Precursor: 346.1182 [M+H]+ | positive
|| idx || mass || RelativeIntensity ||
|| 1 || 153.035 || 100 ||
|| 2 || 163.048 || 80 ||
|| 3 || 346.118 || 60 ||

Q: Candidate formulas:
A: C16H19F3NO2P (+1.1 ppm), C15H15F4N3O2 (+2.6 ppm), C10H24N3O6PS (-4.1 ppm), C10H22ClFN5O3P (-6.8 ppm), C8H12F5N9O (+7.0 ppm); 77 CHNOPSFCl formulas within 10 ppm
Q: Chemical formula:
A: C15H15F4N3O2
Q: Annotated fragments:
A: 163.048 C6H6F3N2+, 153.035 C8H6FO2+
Q: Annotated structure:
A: COc1ccc(C(=O)N(C)Cc2nccn2CC(F)(F)F)c(F)c1
Q: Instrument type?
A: Bruker timsTOF Pro 2
Q: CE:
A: 20 eV
Q: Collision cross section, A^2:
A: 173.7
